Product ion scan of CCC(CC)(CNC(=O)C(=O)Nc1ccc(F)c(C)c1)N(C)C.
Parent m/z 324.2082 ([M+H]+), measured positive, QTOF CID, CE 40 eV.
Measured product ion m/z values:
m/z 83.0855,59 C6H11+;100.1121,16 C6H14N+;124.0560,98 C7H7FN+;126.0714,33 C7H9FN+;136.0565,32 C8H7FN+;152.0514,100 C8H7FNO+;197.0722,15 C9H10FN2O2+
